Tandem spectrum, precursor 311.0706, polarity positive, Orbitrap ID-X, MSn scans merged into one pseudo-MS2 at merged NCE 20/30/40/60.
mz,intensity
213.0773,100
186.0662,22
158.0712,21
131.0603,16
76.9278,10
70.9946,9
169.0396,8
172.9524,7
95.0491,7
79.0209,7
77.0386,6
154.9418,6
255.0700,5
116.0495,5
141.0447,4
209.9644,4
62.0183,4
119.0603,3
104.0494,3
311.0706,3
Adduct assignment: [M+H]+
Assigned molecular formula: C14H10N6OS
Fragment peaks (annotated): 213.0773 C11H9N4O+, 77.0386 C6H5+
Elucidated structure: O=c1c2cnn(-c3ccccc3)c2ncn1Cc1csnn1
